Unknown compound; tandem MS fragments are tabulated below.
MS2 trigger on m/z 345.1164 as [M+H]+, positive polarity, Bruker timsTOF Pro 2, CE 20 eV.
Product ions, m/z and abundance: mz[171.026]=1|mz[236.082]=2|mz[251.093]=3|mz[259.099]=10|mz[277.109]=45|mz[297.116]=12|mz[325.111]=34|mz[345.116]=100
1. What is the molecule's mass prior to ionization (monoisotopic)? 344.1085
2. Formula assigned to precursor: C17H15F2N4O2+
3. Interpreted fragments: 325.111 C17H14FN4O2+; 277.109 C16H13N4O+
4. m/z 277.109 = C16H13N4O+
5. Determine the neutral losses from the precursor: FH (hydrogen fluoride) to 325.111
6. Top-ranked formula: C17H14F2N4O2
7. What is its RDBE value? 12
8. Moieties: amide; benzene ring
9. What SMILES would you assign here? Cn1cnc(-c2cccc(NC(=O)c3cccc(OC(F)F)c3)c2)n1
